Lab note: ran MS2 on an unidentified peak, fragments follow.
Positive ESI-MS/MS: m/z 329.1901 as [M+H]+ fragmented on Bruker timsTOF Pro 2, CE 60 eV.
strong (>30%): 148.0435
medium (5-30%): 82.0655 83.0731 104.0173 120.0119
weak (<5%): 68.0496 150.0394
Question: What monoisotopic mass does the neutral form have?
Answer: 328.1821
Question: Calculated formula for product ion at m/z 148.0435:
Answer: C5H10NO2S+
Question: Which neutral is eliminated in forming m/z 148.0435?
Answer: C11H19NO
Question: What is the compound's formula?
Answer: C16H28N2O3S
Question: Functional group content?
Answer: amide; tertiary amine
Question: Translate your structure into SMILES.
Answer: O=C(CN1CCS(=O)(=O)CC1)N(CC1CC1)C1CCCCC1
Question: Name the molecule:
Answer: N-cyclohexyl-N-(cyclopropylmethyl)-2-(1,1-dioxo-1lambda6-thiomorpholin-4-yl)acetamide
